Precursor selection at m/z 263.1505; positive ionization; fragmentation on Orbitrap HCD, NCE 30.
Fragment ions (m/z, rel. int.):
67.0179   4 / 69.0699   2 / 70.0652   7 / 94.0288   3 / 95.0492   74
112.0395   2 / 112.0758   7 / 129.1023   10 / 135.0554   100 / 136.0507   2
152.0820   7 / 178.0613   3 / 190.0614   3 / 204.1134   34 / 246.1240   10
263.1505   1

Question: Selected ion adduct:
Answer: [M+H]+
Question: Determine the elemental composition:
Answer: C13H18N4O2
Question: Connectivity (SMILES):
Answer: Cc1ncc(C(=O)NC2(CC(N)=O)CCC2)c(C)n1
